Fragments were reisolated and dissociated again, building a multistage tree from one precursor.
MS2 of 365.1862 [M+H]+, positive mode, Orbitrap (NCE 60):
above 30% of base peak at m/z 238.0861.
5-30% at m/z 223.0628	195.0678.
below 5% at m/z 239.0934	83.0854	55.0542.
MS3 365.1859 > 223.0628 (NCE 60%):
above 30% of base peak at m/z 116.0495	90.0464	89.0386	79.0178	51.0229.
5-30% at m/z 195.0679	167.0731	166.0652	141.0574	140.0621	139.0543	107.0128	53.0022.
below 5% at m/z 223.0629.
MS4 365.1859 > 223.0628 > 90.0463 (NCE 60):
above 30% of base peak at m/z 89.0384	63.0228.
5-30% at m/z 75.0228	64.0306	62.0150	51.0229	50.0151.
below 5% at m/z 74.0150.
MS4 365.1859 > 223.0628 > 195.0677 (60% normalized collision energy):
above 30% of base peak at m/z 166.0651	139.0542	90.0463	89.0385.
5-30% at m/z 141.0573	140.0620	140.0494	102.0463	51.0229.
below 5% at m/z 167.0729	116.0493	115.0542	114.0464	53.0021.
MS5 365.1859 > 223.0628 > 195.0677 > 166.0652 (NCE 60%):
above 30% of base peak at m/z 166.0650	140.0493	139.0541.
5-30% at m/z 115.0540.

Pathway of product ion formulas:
C22H25N2O3+ -(C8H16NO)-> C14H9NO2+ -(C7H3NO2)-> C7H6+
C22H25N2O3+ -(C8H16NO)-> C14H9NO2+ -(CO)-> C13H9NO+ -(CHO)-> C12H8N+
FORMULA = C22H24N2O3
SMILES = c1cc(-c2nc3cc(OC)ccc3o2)ccc1CNC(=O)C1CCCCC1
